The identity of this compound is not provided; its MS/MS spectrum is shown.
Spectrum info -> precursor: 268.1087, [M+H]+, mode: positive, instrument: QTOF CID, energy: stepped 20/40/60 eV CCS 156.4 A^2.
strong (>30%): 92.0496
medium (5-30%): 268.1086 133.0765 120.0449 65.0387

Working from [M+H]+: M = 268.1087 - 1.0073 = 267.1014 Da.
Taking C15H13N3O2 from the 19 candidates at 10 ppm (+2.4 ppm error, RDBE 11).
MS2 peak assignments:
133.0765 C8H9N2+, loss of C7H5NO2
120.0449 C7H6NO+, loss of C8H8N2O
92.0496 C6H6N+, loss of C9H8N2O2
Putative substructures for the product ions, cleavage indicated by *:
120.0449 *C(=O)c1cccc(C)n1
92.0496 *c1cccc(C)n1
Verdict: o1c(N(C)C(=O)c2cccc(C)n2)nc2ccccc12 (formula C15H13N3O2).
